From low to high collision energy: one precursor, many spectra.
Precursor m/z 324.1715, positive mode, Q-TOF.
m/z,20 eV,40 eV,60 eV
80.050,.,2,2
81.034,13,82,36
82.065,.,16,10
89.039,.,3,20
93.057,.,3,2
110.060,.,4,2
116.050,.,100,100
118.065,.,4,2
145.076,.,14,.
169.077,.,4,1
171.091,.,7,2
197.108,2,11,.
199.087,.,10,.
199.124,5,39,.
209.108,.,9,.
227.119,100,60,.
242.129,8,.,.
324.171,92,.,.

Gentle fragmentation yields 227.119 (C14H15N2O+) as the main ion, while stronger fragmentation makes 116.050 (C8H6N+) the main ion.
Question: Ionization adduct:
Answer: [M+H]+
Question: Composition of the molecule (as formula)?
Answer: C19H21N3O2
Question: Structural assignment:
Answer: N#Cc1ccccc1CN1CCC(C(=O)NCc2ccco2)CC1
